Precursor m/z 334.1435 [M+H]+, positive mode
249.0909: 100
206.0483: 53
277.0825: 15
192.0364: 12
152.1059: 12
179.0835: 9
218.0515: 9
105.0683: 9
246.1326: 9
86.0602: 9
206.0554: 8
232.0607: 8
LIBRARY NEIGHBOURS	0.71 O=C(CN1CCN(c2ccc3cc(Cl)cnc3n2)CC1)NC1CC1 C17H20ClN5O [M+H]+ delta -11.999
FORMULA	C16H20ClN5O
SMILES	CN(C)CC(=O)N1CCN(c2ccc3cc(Cl)cnc3n2)CC1
INSTRUMENT	Bruker timsTOF Pro 2
COLLISION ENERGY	40 eV
CCS	169.9
